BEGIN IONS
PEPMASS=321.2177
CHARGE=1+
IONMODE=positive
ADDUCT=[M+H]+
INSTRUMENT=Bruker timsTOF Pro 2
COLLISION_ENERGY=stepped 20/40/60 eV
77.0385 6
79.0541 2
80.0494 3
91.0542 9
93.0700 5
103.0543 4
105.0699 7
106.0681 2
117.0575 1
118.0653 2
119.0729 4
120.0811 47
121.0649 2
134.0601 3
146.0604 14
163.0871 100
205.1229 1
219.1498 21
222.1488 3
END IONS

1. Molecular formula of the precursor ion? C18H29N2O3+
2. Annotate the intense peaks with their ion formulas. 219.1498 C13H19N2O+, 163.0871 C9H11N2O+, 120.0811 C8H10N+
3. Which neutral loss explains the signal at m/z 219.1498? C5H10O2
4. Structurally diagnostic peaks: 91.0542 = benzyl/tropylium; 77.0385 = phenyl
5. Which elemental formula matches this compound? C18H28N2O3
6. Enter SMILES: CC(C)(C)NC(=O)NCc1cccc(COC2CCOCC2)c1
